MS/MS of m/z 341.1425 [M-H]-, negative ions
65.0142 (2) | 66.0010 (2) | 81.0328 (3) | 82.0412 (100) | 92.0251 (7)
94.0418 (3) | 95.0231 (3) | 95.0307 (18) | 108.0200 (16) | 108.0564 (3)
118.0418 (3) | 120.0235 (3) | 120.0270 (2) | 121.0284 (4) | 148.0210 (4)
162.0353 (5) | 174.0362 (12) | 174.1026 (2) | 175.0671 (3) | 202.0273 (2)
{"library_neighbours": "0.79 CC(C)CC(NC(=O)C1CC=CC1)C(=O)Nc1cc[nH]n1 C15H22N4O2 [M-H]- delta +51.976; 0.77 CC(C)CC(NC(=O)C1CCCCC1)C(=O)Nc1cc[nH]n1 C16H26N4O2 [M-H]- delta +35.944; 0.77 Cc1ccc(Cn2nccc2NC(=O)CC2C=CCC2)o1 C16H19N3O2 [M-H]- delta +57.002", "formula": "C18H19FN4O2", "fragments": "174.0362 C10H5FNO-; 108.0564 C5H6N3-; 108.0200 C4H2N3O-; 95.0307 C6H4F-; 92.0251 C4H2N3-; 82.0412 C3H4N3-", "smiles": "c1cc(F)ccc1-c1nc(CC(=O)Nc2ccnn2C(C)CC)co1", "instrument": "Bruker timsTOF Pro 2", "collision_energy": "60 eV", "ccs": "189.5"}
